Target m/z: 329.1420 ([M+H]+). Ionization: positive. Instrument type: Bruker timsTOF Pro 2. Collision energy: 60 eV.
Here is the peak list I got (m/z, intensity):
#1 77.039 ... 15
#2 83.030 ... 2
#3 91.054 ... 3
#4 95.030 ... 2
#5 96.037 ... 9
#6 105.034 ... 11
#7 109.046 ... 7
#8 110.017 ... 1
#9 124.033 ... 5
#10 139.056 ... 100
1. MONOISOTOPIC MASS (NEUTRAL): 328.1336
2. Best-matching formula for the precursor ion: C17H18FN4O2+
3. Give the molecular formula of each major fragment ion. 139.056 C8H8FO+; 109.046 C7H6F+; 96.037 C6H5F+
4. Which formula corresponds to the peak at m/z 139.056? C8H8FO+
5. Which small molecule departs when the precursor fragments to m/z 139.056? C9H10N4O
6. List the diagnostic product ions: 109.046 = fluorobenzyl, 91.054 = benzyl/tropylium
7. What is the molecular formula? C17H17FN4O2
8. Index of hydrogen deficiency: 11
9. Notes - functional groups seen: amide; methoxy; benzene ring; aryl fluoride
10. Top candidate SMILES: COc1ccc(CN(C)C(=O)Cn2nnc3ccccc32)cc1F
